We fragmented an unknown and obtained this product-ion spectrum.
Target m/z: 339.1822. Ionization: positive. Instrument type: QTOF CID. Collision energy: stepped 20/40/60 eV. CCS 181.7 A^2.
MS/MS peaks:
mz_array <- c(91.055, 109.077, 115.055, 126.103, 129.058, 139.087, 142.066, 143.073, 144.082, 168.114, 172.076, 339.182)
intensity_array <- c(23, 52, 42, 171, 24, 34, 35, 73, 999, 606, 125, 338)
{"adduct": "[M+H]+", "formula": "C19H22N4O2", "smiles": "Cc1ccc2c(CC(=O)N3CCCC(c4noc(C)n4)C3)c[nH]c2c1"}
